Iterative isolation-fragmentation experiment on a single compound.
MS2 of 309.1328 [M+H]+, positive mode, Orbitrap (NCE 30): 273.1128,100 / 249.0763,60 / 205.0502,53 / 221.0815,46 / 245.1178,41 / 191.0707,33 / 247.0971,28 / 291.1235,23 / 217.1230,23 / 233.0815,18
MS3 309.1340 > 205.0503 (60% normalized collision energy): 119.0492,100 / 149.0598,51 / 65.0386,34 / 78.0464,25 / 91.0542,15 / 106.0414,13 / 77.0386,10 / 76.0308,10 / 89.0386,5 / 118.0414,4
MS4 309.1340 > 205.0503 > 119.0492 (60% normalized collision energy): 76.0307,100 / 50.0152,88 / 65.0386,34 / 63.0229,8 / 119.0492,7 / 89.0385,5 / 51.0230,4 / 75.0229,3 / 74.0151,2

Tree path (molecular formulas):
C16H21O6+ -(C5H12O2)-> C11H9O4+
{"formula": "C16H20O6", "smiles": "COc1cc(OC)c2c(=O)oc(CC(O)CC(C)O)cc2c1"}
